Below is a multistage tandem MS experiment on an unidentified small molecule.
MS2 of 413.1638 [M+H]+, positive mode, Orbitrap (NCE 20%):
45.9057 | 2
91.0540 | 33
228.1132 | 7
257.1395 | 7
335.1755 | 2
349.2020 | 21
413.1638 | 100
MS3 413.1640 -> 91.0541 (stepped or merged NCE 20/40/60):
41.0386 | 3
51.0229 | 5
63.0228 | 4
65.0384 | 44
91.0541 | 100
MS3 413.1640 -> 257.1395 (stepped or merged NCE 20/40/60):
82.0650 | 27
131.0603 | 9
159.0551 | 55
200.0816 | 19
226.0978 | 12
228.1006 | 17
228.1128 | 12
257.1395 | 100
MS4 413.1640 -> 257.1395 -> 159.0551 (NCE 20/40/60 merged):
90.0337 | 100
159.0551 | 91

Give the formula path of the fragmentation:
C21H25N4O3S+ -(C14H18N4O3S)-> C7H7+
C21H25N4O3S+ -(C7H8O2S)-> C14H17N4O+ -(C5H10N2)-> C9H7N2O+
Q: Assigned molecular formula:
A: C21H24N4O3S
Q: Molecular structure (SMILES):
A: CN(C1CCN(c2nc3ccccc3c(=O)n2C)C1)S(=O)(=O)Cc1ccccc1
Q: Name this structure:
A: N-methyl-N-[1-(3-methyl-4-oxo-3,4-dihydroquinazolin-2-yl)pyrrolidin-3-yl]-1-phenylmethanesulfonamide
